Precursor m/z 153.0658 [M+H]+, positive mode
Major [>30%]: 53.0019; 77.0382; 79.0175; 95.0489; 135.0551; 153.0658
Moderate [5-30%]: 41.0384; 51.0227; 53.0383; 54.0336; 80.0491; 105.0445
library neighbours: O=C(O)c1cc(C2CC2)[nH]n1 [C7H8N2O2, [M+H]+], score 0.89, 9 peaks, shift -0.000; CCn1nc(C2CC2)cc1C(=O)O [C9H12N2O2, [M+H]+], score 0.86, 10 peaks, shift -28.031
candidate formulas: C7H8N2O2 (-0.4 ppm)
formula: C7H8N2O2
fragments: 135.0551 C7H7N2O+; 105.0445 C6H5N2+; 41.0384 C3H5+
smiles: C1CCc2cc(C(=O)O)nn21
instrument: Orbitrap ID-X
collision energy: 60% (normalized)
